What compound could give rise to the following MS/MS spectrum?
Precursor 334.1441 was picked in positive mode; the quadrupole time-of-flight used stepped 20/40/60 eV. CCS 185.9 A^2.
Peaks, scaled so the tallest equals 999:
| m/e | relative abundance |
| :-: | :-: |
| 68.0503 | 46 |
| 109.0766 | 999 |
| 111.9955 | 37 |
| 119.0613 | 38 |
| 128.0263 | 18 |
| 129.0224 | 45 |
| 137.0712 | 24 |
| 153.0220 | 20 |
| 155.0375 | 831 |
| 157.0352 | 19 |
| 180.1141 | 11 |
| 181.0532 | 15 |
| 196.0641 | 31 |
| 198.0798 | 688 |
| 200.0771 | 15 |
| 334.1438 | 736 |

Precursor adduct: [M+H]+. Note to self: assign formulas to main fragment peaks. 198.0798 C9H13ClN3+; 155.0375 C7H8ClN2+; 109.0766 C6H9N2+. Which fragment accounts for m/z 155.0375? C7H8ClN2+. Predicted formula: C16H20ClN5O. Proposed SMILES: Cc1n[nH]c(C)c1CC(=O)N1CCN(c2ncccc2Cl)CC1.
